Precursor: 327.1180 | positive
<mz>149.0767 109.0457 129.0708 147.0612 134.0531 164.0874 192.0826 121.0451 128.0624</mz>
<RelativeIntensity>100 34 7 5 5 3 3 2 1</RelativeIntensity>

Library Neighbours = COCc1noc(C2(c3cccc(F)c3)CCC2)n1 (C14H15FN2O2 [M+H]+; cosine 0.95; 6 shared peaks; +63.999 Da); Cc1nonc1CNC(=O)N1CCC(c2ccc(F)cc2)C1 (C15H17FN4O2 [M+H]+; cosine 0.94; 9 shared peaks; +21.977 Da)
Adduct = [M+H]+
Candidate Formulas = C15H19FN2O3S (+2.1 ppm), C12H24Cl2N4S (+2.6 ppm), C15H16F2N2O4 (+8.9 ppm), C12H21Cl2FN4O (+9.4 ppm), C11H21ClFN4O2P (+10.0 ppm); 65 CHNOPSFCl formulas within 10 ppm
Formula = C15H19FN2O3S
Precursor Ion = C15H20FN2O3S+
Fragments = 149.0767 C10H10F+, 147.0612 C10H8F+, 109.0457 C7H6F+
Rdbe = 7
Smiles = O=C(NC1CCS(=O)(=O)C1)N1CCC(c2cccc(F)c2)C1
Instrument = Bruker timsTOF Pro 2
Collision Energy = 40 eV
Ccs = 179.1
